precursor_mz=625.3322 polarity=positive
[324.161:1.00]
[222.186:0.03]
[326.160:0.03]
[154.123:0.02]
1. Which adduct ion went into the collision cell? [2M+Na]+
2. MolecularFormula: C15H27NO3S
3. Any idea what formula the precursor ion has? C30H54N2NaO6S2+
4. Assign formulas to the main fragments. 324.161 C15H27NNaO3S+
5. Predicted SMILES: CCC1CCCN(C(=O)CC2(CS(C)(=O)=O)CC2)CC1
6. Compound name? 1-(4-ethylazepan-1-yl)-2-[1-(methanesulfonylmethyl)cyclopropyl]ethan-1-one
7. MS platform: Bruker timsTOF Pro 2
8. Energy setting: stepped 20/40/60 eV
9. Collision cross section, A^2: 246.3
